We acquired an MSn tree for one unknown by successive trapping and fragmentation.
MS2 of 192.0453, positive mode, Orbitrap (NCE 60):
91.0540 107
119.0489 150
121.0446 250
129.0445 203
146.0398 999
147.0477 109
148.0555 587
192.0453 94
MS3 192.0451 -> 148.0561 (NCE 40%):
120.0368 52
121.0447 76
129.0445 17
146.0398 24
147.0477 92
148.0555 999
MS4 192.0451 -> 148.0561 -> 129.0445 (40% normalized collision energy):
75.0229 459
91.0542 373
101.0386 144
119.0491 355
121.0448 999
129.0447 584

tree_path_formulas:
C10H7FNO2+ -(CO2)-> C9H7FN+
adduct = [M+H]+
formula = C10H6FNO2
smiles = O=C(O)c1cc(F)cc2ccncc12
